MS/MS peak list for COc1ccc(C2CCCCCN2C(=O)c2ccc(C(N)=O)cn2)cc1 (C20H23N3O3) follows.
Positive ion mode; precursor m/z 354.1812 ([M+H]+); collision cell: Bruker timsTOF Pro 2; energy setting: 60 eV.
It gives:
<peaks>
peak 77.0391 I=14
peak 78.0342 I=40
peak 78.0458 I=12
peak 79.0541 I=4
peak 91.0547 I=50
peak 103.0542 I=6
peak 104.0624 I=4
peak 105.0696 I=4
peak 107.0493 I=6
peak 115.0548 I=13
peak 117.0696 I=9
peak 121.0400 I=51
peak 121.0652 I=100
peak 131.0493 I=11
peak 132.0574 I=6
peak 147.0809 I=8
</peaks>
